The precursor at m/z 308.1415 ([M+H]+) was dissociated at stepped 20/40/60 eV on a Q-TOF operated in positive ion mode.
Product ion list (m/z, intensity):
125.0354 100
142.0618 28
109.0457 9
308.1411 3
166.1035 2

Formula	C15H18FN3O3
Precursor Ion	C15H19FN3O3+
Fragments	109.0457 C7H6F+
Groups	amide; alcohol; benzene ring; pyrazole; aryl fluoride
Smiles	Cn1nc(C(=O)NC(C)(CO)Cc2ccccc2F)cc1O
